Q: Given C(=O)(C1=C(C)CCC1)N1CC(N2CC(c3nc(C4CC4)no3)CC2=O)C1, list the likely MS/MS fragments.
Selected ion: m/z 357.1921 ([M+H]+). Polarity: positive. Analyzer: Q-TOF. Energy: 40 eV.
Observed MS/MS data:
[
	140.071: 1.000
	109.065: 0.731 (C7H9O+)
	250.121: 0.259
	122.060: 0.224 (C7H8NO+)
	81.070: 0.210 (C6H9+)
	112.075: 0.078 (C6H10NO+)
	94.065: 0.073 (C6H8N+)
	250.113: 0.060
	168.067: 0.056
	79.055: 0.042 (C6H7+)
	110.061: 0.034 (C6H8NO+)
	177.067: 0.027 (C9H9N2O2+)
	83.073: 0.023 (C5H9N+)
	150.068: 0.021 (C7H8N3O+)
	68.050: 0.021 (C4H6N+)
	124.041: 0.021 (C6H6NO2+)
]
CCS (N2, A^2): 191.4
